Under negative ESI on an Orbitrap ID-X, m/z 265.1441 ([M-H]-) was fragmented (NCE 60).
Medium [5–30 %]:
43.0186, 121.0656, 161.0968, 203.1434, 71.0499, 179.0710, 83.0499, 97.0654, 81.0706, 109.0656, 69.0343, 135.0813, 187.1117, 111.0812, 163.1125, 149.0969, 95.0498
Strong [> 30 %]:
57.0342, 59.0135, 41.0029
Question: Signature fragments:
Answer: 59.0135 = acetate or sugar cross-ring ion
Question: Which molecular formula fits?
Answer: C15H22O4
Question: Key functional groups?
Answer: carboxylic acid, ketone, alcohol
Question: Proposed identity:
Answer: Cyperanic acid
Question: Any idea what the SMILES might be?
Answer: OC1CCC2(C)CCC(C(=C)C(=O)O)CC12C(C)=O
Question: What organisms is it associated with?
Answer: Dittrichia viscosa
